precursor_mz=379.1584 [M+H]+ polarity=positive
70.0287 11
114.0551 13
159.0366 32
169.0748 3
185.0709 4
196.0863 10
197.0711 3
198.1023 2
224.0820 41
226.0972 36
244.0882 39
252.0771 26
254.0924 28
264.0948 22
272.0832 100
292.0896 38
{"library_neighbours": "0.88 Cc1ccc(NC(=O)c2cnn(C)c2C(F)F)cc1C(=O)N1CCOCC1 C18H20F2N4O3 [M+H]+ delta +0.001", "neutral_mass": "378.1503", "candidate_formulas": "C22H28Cl2O (-1.6 ppm), C18H20F2N4O3 (+2.1 ppm), C15H27ClF4N2S (-2.2 ppm), C23H20F2N2O (-8.6 ppm); 108 CHNOPSFCl formulas within 10 ppm", "formula": "C18H20F2N4O3", "fragments": "272.0832 C14H11FN3O2+; 244.0882 C13H11FN3O+; 224.0820 C13H10N3O+", "smiles": "Cc1ccc(NC(=O)c2cn(C)nc2C(F)F)cc1C(=O)N1CCOCC1", "instrument": "Bruker timsTOF Pro 2", "collision_energy": "40 eV", "ccs": "190.7"}
